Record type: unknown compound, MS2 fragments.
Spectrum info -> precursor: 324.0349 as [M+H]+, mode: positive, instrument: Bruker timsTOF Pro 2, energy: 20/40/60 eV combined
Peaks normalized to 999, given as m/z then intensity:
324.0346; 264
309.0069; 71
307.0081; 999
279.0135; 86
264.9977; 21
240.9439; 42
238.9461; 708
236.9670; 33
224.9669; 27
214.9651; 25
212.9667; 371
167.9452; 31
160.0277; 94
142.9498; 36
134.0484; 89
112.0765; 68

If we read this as [M+H]+, the neutral should be 324.0349 - 1.0073 = 323.0276 Da.
Elemental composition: C13H14BrN3O2, +2.1 ppm, RDBE 8.
Given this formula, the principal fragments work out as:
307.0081 C13H12BrN2O2+, loss of ammonia (H3N)
279.0135 C12H12BrN2O+, loss of formamide (or NH3 + CO) (CH3NO)
212.9667 C7H6BrN2O+, loss of C6H9NO
134.0484 C7H6N2O+, loss of C6H9BrNO
112.0765 C6H10NO+, loss of C7H5BrN2O
Here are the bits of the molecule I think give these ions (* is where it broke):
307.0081 *C(=O)CC1(CNc2nc3cc(Br)ccc3o2)CC1
279.0135 *CC1(CNc2nc3cc(Br)ccc3o2)CC1
212.9667 *Nc1nc2cc(Br)ccc2o1
134.0484 *Nc1nc2cc(*)ccc2o1
Annotated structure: 2-(1-{[(5-bromo-1,3-benzoxazol-2-yl)amino]methyl}cyclopropyl)acetamide (C13H14BrN3O2), C1(CNc2nc3cc(Br)ccc3o2)(CC(N)=O)CC1
